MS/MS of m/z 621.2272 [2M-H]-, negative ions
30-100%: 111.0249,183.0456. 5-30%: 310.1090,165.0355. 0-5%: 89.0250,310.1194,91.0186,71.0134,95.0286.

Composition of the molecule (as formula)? C15H18FNO5
Main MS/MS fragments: 165.0355 C9H6FO2-, 111.0249 C6H4FO-, 89.0250 C3H5O3-
Detected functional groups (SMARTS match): carboxylic acid, amide, benzene ring, morpholine, aryl fluoride
What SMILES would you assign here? CC(Oc1cccc(F)c1)C(=O)N1CCOC(CC(=O)O)C1
MS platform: Bruker timsTOF Pro 2
CE: 60 eV
CCS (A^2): 237.3
